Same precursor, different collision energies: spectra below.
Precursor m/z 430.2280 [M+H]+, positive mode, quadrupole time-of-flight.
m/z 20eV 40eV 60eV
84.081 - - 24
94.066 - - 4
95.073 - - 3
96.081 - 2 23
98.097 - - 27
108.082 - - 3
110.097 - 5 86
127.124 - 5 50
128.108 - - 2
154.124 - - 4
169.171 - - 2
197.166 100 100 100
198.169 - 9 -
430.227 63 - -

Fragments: 197.166 C11H21N2O+; 127.124 C7H15N2+; 110.097 C7H12N+; 98.097 C6H12N+; 96.081 C6H10N+; 84.081 C5H10N+
Formula: C22H31N5O2S
Smiles: C1CCC(CNC(=O)C(C)C)CN1Cc1nnc(C(=O)Nc2ccc(CC)cc2)s1
